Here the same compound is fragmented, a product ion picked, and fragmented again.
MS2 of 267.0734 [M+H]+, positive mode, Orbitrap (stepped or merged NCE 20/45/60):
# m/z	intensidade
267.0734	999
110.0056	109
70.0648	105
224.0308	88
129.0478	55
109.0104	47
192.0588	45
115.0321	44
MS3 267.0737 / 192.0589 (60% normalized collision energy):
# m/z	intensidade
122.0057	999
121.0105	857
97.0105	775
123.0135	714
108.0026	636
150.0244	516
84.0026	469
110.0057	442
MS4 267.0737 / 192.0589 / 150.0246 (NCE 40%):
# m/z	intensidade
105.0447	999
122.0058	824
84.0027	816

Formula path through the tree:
C11H15N4S2+, minus C2H5NS gives C9H10N3S+, minus C2H4N gives C7H6N2S+
Formula: C11H14N4S2
Name: ZERENEX ZXG007313
Smiles: c1csc(C2=NN=C(N3CCNCC3)SC2)c1
